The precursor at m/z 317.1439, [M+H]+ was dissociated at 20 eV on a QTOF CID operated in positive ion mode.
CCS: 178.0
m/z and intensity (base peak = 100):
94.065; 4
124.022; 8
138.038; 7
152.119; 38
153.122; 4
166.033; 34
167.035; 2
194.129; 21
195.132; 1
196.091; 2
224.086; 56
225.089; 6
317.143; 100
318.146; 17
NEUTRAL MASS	316.1358
CANDIDATE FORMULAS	C13H21FN4O2S (-1.0 ppm), C16H20N4OS (+2.7 ppm), C8H24N6O3S2 (+4.7 ppm), C12H26ClFN2O2S (-6.7 ppm), C13H26F2O2S2 (+7.6 ppm); 42 CHNOPSFCl formulas within 10 ppm
FORMULA	C16H20N4OS
PRECURSOR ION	C16H21N4OS+
SMILES	c12nn(C)c(NC(=O)CSCc3ccccn3)c1CCCC2
NAME	N-(2-methyl-4,5,6,7-tetrahydro-2H-indazol-3-yl)-2-{[(pyridin-2-yl)methyl]sulfanyl}acetamide
